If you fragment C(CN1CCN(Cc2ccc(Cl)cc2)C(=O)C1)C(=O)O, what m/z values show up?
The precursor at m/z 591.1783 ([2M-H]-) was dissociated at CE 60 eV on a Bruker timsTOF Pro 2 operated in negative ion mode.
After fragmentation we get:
70.0303 | 8 <C3H4NO->; 97.0410 | 75 <C4H5N2O->; 125.0162 | 100 <C7H6Cl->; 138.0119 | 3 <C7H5ClN->; 152.0273 | 8 <C8H7ClN->
166.0060 | 3 <C8H5ClNO->; 180.0221 | 4 <C9H7ClNO->; 205.0536 | 22 <C11H10ClN2->; 221.0488 | 8 <C11H10ClN2O->; 223.0646 | 40 <C11H12ClN2O->
251.0958 | 3 <C13H16ClN2O->; 295.0859 | 72 <C14H16ClN2O3->
CCS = 233.4
